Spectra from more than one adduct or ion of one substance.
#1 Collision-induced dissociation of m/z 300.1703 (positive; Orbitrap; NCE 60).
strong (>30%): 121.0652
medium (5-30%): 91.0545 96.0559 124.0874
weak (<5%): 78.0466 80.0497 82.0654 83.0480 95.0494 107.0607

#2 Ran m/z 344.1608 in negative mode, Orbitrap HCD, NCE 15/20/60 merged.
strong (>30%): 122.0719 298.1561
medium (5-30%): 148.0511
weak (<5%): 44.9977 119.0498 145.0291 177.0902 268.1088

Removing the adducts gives 299.1630 from 300.1703 as [M+H]+; 299.1626 from 344.1608 as [M+HCOO]-.
1. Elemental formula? C17H21N3O2
2. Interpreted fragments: from the [M+H]+ precursor, 124.0874 C6H10N3+; 121.0652 C8H9O+; 96.0559 C4H6N3+; 95.0494 C6H7O+; 91.0545 C7H7+
3. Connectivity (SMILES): COc1ccc(CC(C)C(=O)Nc2cc(C3CC3)[nH]n2)cc1
